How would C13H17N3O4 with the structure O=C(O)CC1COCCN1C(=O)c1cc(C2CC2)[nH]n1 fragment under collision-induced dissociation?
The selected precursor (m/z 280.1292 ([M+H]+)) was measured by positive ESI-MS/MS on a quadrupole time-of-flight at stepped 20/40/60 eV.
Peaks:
• 77.0398=16
• 86.0609=4
• 135.0561=100
• 153.0662=4
• 178.0981=9
• 220.1089=75
• 262.1189=13
• 280.1300=15
Collision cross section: 163.8
